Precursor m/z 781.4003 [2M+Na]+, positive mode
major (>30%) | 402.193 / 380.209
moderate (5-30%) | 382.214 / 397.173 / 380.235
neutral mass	379.2042
formula	C18H29N5O2S
instrument	Bruker timsTOF Pro 2
collision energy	20 eV
ccs	270.0
